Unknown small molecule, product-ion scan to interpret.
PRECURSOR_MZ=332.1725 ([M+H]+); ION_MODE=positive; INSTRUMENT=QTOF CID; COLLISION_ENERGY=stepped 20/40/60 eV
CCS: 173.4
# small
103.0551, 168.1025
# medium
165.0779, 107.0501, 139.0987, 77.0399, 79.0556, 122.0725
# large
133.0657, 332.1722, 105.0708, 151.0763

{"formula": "C16H21N5O3", "smiles": "O=C(NCc1ccccc1OCCO)NC1CCc2ncnn2C1"}
